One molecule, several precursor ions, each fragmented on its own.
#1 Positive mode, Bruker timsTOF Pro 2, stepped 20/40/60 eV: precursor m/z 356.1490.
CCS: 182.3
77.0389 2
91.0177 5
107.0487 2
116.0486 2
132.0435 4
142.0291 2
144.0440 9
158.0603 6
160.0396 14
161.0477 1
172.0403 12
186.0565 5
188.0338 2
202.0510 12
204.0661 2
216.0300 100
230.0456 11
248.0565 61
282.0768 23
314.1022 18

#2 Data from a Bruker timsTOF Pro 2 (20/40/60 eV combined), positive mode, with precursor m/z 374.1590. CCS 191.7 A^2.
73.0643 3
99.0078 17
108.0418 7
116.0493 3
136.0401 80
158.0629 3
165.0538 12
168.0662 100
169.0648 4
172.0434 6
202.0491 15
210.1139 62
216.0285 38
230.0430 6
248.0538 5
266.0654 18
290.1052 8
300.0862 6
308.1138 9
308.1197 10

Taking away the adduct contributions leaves 373.1523 from 356.1490 as [M+H-H2O]+; 373.1517 from 374.1590 as [M+H]+.
1. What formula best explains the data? C20H23NO6
2. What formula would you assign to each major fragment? from the [M+H-H2O]+ precursor, 314.1022 C17H16NO5+; 282.0768 C16H12NO4+; 248.0565 C12H10NO5+; 216.0300 C11H6NO4+; 160.0396 C9H6NO2+
3. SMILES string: COC(=O)c1ccc(OC(C)C)c(NC(=O)C2C3C=CC(C3)C2C(=O)O)c1
